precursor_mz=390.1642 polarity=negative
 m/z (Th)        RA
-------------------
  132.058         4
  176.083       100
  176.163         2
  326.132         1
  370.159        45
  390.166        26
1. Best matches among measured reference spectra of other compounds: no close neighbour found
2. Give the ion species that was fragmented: [M-H]-
3. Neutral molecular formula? C20H23F2N3O3
4. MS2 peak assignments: 370.159 C20H21FN3O3-, 176.083 C9H10N3O-
5. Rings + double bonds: 10
6. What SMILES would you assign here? C1c2c(C(=O)NC3(c4ccc(F)cc4F)CCOCC3)n[nH]c2C(C)OC1C
7. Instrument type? Bruker timsTOF Pro 2
8. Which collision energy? 20 eV
9. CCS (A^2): 196.9
